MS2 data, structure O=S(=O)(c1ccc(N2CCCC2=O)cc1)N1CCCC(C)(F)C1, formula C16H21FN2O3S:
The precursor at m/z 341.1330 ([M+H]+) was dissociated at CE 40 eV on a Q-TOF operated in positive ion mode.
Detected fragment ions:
Peak: 104.050 / 3.3 <C7H6N+>
Peak: 115.055 / 3.4
Peak: 117.058 / 4.1
Peak: 132.045 / 6.9
Peak: 132.081 / 3.5
Peak: 160.076 / 100.0
Peak: 176.071 / 30.8
Peak: 224.038 / 4.6 <C10H10NO3S+>
Ion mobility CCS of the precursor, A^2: 177.8
